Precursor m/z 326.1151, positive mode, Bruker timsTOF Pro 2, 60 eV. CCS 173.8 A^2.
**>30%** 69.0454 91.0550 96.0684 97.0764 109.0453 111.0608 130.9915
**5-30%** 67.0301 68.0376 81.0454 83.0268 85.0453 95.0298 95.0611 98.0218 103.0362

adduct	[M+H]+
neutral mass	325.1072
formula	C12H18F3N3O2S
smiles	C(C)n1cc(S(=O)(=O)NC(C2CCCC2)C(F)(F)F)cn1
